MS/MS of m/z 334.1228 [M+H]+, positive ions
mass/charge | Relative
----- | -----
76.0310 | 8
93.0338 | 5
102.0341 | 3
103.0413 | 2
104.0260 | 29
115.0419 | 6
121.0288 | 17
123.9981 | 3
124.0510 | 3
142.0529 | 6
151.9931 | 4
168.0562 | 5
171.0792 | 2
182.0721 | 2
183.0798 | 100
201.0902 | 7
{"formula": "C16H19N3O3S", "fragments": "168.0562 C10H6N3+; 104.0260 C5H2N3+; 76.0310 C6H4+", "smiles": "Cc1cc(NC(=O)c2ccc(S(=O)(=O)C3CCCC3)cc2)[nH]n1", "instrument": "Bruker timsTOF Pro 2", "collision_energy": "60 eV", "ccs": "190.1"}
